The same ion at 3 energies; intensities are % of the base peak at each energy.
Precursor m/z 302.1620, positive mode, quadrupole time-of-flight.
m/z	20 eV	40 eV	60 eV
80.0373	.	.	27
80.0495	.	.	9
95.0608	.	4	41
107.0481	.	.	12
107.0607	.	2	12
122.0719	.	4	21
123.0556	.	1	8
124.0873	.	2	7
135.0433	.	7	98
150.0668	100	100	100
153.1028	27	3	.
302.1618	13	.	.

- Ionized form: [M+H]+
- Determine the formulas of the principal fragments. 153.1028 C8H13N2O+, 150.0668 C7H8N3O+, 122.0719 C6H8N3+, 107.0607 C6H7N2+, 95.0608 C5H7N2+, 80.0373 C4H4N2+
- What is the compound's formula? C15H19N5O2
- What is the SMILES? CCc1ncc(NC(=O)C2CCOC2c2cnn(C)c2)cn1
